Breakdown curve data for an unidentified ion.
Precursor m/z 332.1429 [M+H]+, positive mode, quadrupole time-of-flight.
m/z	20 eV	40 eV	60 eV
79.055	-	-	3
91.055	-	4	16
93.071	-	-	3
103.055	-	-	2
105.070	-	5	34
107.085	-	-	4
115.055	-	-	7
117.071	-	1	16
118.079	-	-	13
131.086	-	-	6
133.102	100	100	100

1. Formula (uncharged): C17H21N3O2S
2. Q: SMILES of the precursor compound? Cc1cc(C)c(CSc2nnc(CN3CCCC3=O)o2)c(C)c1
